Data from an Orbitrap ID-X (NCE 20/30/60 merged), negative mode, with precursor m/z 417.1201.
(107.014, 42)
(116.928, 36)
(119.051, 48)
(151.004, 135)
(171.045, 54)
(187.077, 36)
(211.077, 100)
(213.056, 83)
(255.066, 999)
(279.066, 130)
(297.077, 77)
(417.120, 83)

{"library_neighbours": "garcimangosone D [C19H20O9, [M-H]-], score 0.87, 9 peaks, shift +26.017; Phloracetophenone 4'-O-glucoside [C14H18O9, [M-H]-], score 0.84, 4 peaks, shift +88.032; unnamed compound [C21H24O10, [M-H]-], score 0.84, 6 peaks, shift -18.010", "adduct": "[M-H]-", "candidate_formulas": "C20H20F2N4O2S (-0.3 ppm), C18H23FO10 (-0.4 ppm), C21H22O9 (+2.4 ppm), C15H23N4O8P (+4.8 ppm); 105 CHNOPSFCl formulas within 5 ppm", "formula": "C21H22O9", "class": "Phenylpropanoids and polyketides > Flavonoids", "np_class": "Shikimates and Phenylpropanoids; Flavonoids; Flavanones", "smiles": "O=C1CC(c2ccccc2)Oc2cc(OC3OC(CO)C(O)C(O)C3O)cc(O)c21", "name": "Pinocembrin-7-O-D-glucoside", "reported_from": "Viscum articulatum, Viscum coloratum"}
